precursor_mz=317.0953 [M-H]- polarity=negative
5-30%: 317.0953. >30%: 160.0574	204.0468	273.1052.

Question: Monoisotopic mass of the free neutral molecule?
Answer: 318.1016
Question: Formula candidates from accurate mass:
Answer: C16H15FN2O4 (+3.1 ppm), C21H15FO2 (-9.5 ppm), C13H15N6O2P (+10.0 ppm); 69 CHNOPSFCl formulas within 10 ppm
Question: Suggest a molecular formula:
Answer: C16H15FN2O4
Question: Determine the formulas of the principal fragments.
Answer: 273.1052 C15H14FN2O2-; 160.0574 C10H7FN-
Question: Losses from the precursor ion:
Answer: CO2 (carbon dioxide) to 273.1052
Question: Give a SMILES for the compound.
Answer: Cc1nc2cc(F)ccc2cc1C(=O)N1CCOCC1C(=O)O
Question: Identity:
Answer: 4-(7-fluoro-2-methylquinoline-3-carbonyl)morpholine-3-carboxylic acid
Question: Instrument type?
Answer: Bruker timsTOF Pro 2
Question: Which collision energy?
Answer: 20 eV
Question: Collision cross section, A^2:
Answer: 173.1
